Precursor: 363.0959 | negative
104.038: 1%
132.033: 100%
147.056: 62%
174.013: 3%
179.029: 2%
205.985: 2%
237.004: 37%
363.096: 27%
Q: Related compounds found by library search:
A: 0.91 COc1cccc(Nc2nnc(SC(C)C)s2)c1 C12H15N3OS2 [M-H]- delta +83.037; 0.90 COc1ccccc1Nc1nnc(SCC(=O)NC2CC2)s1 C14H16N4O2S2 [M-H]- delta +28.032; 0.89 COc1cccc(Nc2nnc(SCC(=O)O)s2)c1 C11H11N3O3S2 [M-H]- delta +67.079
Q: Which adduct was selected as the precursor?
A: [M-H]-
Q: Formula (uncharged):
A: C16H20N4O2S2
Q: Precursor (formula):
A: C16H19N4O2S2-
Q: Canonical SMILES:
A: COc1ccccc1Nc1nnc(SCC(=O)NC2CCCC2)s1
Q: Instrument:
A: Bruker timsTOF Pro 2
Q: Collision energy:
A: stepped 20/40/60 eV
Q: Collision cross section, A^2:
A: 187.1
